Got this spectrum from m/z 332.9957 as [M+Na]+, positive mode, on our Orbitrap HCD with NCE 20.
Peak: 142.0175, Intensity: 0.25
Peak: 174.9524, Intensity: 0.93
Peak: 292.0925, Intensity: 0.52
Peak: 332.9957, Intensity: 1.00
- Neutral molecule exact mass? 310.0065
- What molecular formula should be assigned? C11H11BrN4O2
- Parent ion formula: C11H11BrN4NaO2+
- Annotation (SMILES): Cc1ccc(C=NNC(=O)c2c(Br)cnn2C)o1
- State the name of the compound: 4-bromo-1-methyl-N'-[(5-methyl-2-furyl)methylene]-1H-pyrazole-5-carbohydrazide
